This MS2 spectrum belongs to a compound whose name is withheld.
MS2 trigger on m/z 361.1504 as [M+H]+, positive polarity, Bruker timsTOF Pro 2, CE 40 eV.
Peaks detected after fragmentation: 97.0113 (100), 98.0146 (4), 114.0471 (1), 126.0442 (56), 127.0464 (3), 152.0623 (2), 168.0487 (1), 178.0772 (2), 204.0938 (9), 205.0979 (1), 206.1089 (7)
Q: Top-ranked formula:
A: C18H21FN4OS
Q: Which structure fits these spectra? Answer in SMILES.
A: CC(=O)N(Cc1ccsc1)C1CC12CCN(c1ncc(F)cn1)CC2
Q: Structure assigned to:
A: N-[6-(5-fluoropyrimidin-2-yl)-6-azaspiro[2.5]octan-1-yl]-N-[(thiophen-3-yl)methyl]acetamide
